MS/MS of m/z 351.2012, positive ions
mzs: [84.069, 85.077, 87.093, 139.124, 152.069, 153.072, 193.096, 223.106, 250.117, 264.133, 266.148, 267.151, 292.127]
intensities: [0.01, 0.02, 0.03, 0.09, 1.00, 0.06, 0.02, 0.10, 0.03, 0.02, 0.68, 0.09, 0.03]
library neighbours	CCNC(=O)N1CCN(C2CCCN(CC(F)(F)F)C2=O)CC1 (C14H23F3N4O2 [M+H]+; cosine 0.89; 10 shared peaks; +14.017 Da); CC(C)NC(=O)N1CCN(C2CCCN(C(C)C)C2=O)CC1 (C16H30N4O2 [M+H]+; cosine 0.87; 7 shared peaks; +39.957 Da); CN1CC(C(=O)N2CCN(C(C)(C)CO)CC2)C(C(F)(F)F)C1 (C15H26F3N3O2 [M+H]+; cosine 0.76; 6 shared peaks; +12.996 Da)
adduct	[M+H]+
neutral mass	350.1930
formula	C15H25F3N4O2
groups	lactam, tertiary amine, urea, piperazine, trifluoromethyl
smiles	C(C)(C)NC(=O)N1CCN(C2CCCN(CC(F)(F)F)C2=O)CC1
instrument	Bruker timsTOF Pro 2
collision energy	40 eV
ccs	182.7
